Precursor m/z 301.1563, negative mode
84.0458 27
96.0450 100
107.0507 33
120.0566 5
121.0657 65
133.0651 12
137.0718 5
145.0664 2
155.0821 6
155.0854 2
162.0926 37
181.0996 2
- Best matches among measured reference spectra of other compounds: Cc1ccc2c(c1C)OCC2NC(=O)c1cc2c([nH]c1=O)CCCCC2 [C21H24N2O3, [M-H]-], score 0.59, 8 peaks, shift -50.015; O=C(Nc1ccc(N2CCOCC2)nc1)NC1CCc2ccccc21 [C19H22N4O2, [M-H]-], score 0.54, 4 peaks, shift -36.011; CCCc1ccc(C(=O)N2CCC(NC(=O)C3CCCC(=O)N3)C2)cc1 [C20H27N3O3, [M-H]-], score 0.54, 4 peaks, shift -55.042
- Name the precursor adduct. [M-H]-
- What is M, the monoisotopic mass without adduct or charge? 302.1630
- Which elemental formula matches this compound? C17H22N2O3
- Label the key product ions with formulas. 162.0926 C10H12NO-; 155.0821 C7H11N2O2-; 137.0718 C7H9N2O-; 133.0651 C9H9O-; 121.0657 C8H9O-; 107.0507 C7H7O-; 96.0450 C5H6NO-; 84.0458 C4H6NO-
- Annotated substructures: amide, lactam, benzene ring
- SMILES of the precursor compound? Cc1cccc2c1OCC(NC(=O)CC1CCCC(=O)N1)C2
- Name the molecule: N-(8-methyl-3,4-dihydro-2H-1-benzopyran-3-yl)-2-(6-oxopiperidin-2-yl)acetamide
- Instrument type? Bruker timsTOF Pro 2
- Collision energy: 40 eV
- CCS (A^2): 180.6
